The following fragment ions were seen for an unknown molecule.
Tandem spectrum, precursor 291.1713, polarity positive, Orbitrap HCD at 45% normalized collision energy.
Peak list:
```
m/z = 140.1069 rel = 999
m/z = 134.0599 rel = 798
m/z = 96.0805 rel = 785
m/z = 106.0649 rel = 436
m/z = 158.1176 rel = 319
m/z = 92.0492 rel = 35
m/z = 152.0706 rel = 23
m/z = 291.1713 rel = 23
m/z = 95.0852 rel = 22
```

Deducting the [M+H]+ adduct from the precursor gives 291.1713 - 1.0073 = 290.1640 Da.
Note: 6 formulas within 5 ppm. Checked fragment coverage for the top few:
C13H23FN2O4 -0.6 ppm, 62%
C9H22N8OS +1.0 ppm, 67%
C16H22N2O3 +3.4 ppm, 100%
C14H24F2N2S +4.1 ppm, 37%
Evidence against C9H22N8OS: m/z 158.1176 is matched only by C8H16NO2+ from C16H22N2O3.
Best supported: C16H22N2O3, mass error +3.4 ppm, RDBE 7.
Annotated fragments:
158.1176 C8H16NO2+, loss of C8H7NO
140.1069 C8H14NO+, loss of C8H9NO2
134.0599 C8H8NO+, loss of C8H15NO2
106.0649 C7H8N+, loss of C9H15NO3
96.0805 C6H10N+, loss of C10H13NO3
92.0492 C6H6N+, loss of C10H17NO3
These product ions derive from O=C(O)CCC1CCCN(C(=O)CCc2cccnc2)C1, molecular formula C16H22N2O3.
